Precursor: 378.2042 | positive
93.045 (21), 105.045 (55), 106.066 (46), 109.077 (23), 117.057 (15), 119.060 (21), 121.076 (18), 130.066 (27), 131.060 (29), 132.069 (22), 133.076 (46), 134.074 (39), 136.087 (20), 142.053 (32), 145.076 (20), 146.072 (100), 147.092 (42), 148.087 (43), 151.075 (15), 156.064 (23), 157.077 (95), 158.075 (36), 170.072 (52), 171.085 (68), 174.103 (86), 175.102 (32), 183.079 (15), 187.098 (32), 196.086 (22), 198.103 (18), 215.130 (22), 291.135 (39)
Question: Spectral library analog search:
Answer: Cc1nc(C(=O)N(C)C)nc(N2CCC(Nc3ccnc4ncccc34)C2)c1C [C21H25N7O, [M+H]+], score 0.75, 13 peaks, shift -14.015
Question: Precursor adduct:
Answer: [M+H]+
Question: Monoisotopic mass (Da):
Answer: 377.1964
Question: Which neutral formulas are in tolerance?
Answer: C20H23N7O (+1.4 ppm), C19H28ClN5O (-3.5 ppm), C19H33ClFNOS (+3.7 ppm), C14H25F2N7O3 (-4.7 ppm), C13H30ClF2N5O3 (-9.5 ppm); 54 CHNOPSFCl formulas within 10 ppm
Question: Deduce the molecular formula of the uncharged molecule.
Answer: C20H23N7O
Question: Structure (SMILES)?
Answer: CNC(=O)c1nc(C)c(C)c(N2CCC(Nc3ccnc4cnccc34)C2)n1
Question: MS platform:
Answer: Bruker timsTOF Pro 2
Question: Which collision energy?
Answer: 60 eV
Question: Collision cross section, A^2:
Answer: 191.3
